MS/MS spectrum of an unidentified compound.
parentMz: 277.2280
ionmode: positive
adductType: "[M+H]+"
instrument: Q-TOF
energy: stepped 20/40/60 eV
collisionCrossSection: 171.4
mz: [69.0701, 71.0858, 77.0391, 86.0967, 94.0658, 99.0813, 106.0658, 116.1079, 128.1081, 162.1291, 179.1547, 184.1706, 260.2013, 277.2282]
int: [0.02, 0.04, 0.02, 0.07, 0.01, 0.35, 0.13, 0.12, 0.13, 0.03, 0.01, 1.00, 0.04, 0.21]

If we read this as [M+H]+, the neutral should be 277.2280 - 1.0073 = 276.2207 Da.
Candidates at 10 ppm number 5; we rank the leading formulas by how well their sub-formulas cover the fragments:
C17H28N2O +2.0 ppm, 100%
C14H29FN2O2 -2.1 ppm, 88%
C10H25FN8 +7.6 ppm, 62%
C15H33O2P -4.0 ppm, 21%
With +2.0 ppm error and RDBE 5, C17H28N2O fits the fragments better than the alternatives.
Sub-formulas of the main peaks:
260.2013 C17H26NO+, loss of ammonia (H3N)
184.1706 C11H22NO+, loss of C6H7N
128.1081 C7H14NO+, loss of C10H15N
116.1079 C6H14NO+, loss of C11H15N
106.0658 C7H8N+, loss of C10H21NO
99.0813 C6H11O+, loss of C11H18N2
86.0967 C5H12N+, loss of C12H17NO
Explained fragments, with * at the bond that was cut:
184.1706 *C(CNC(=O)CC(C)(C)C)C(C)C
128.1081 *CNC(=O)CC(C)(C)C
116.1079 *NC(=O)CC(C)(C)C
106.0658 *C(*)Nc1ccccc1
Hence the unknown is CC(C)C(CNC(=O)CC(C)(C)C)Nc1ccccc1, corresponding to C17H28N2O.
